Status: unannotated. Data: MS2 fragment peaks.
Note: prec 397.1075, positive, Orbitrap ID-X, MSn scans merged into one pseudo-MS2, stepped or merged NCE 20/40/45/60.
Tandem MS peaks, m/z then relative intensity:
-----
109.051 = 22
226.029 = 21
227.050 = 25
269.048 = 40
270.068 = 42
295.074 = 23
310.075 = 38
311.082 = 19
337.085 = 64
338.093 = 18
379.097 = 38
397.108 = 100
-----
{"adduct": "[M+H]+", "formula": "C20H17ClN4O3", "smiles": "COc1ccc2c(c1)C(c1ccc(Cl)cc1)=NC(CC(=O)O)c1nnc(C)n1-2", "name": "I-BET762 carboxylic acid"}
